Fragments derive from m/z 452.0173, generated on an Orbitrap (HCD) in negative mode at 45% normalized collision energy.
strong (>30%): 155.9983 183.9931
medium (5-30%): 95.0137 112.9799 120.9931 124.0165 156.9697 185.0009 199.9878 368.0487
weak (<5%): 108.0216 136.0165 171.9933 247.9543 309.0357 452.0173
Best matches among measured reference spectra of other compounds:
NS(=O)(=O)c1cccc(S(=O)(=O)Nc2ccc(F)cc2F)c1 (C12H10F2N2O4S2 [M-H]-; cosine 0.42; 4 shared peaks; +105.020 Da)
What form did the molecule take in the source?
[M-H]-
Possible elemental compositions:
C20H14ClF2NO5S (-0.8 ppm), C14H19Cl2F2NO7S (+4.1 ppm), C12H21Cl2F4NO4S2 (+4.5 ppm); 183 CHNOPSFCl formulas within 5 ppm
Formula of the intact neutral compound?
C20H14ClF2NO5S
Functional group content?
ester, phenol, methoxy, aniline nitrogen, sulfonamide, benzene ring, aryl fluoride
What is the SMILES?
COC(=O)c1cc(Cl)c(O)c(S(=O)(=O)Nc2cc(-c3ccccc3)c(F)cc2F)c1
